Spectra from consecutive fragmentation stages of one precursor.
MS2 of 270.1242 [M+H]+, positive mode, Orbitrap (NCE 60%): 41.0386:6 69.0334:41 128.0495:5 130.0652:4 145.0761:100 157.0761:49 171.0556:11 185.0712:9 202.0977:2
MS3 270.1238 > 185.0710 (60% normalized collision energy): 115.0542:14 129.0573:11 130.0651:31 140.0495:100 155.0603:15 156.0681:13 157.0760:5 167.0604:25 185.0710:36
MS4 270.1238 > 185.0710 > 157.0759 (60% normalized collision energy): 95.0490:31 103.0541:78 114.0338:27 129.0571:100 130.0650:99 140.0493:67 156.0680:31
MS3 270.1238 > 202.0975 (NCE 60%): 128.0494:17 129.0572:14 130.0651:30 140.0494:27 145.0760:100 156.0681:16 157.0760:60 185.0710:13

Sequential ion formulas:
C15H16N3O2+ -(C4H7NO)-> C11H9N2O+ -(CO)-> C10H9N2+
C15H16N3O2+ -(C4H4O)-> C11H12N3O+
{"formula": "C15H15N3O2", "smiles": "O=C(CNC(=O)C1CC1)Nc1cccc2ncccc12"}
